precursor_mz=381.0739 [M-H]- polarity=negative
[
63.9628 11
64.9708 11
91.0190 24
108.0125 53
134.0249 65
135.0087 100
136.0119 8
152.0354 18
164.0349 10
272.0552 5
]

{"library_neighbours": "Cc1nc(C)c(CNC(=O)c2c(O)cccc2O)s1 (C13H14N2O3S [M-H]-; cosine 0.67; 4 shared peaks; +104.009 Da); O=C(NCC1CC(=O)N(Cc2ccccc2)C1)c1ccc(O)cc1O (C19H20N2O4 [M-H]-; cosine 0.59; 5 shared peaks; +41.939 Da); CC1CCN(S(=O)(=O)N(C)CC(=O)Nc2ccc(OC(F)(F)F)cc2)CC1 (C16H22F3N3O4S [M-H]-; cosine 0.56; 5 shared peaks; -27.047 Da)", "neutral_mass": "382.0810", "formula": "C14H17F3N2O5S", "fragments": "152.0354 C7H6NO3-; 135.0087 C7H3O3-; 134.0249 C7H4NO2-; 108.0125 C2H6NO2S-; 91.0190 C6H3O-", "rdbe": "6", "groups": "amide; phenol; sulfonamide; benzene ring; pyrrolidine; trifluoromethyl", "smiles": "CN(C)S(=O)(=O)C1CN(C(=O)c2c(O)cccc2O)CC1C(F)(F)F", "instrument": "Bruker timsTOF Pro 2", "collision_energy": "40 eV", "ccs": "173.3"}
